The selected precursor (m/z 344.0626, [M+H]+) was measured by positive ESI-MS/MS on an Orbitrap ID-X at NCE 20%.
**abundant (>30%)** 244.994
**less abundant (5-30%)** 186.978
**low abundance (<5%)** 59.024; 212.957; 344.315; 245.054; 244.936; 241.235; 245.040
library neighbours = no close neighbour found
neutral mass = 343.0558
formula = C14H15ClFN3O2S
smiles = C(CC)CNC(=O)NNC(=O)c1sc2cc(F)ccc2c1Cl
name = N-butyl-2-[(3-chloro-6-fluoro-1-benzothien-2-yl)carbonyl]hydrazinecarboxamide
